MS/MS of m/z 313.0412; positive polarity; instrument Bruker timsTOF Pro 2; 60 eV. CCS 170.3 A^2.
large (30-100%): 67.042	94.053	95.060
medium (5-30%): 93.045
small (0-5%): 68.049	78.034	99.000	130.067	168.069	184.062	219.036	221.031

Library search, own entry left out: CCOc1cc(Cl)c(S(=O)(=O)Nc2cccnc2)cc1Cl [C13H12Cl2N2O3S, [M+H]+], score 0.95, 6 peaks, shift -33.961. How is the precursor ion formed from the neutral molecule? [M+H]+. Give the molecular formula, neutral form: C13H13ClN2O3S. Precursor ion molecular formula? C13H14ClN2O3S+. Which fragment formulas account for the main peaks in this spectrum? 95.060 C5H7N2+; 94.053 C5H6N2+; 93.045 C5H5N2+. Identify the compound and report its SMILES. c1cc(Cl)cc(S(=O)(=O)Nc2cccnc2)c1OCC.
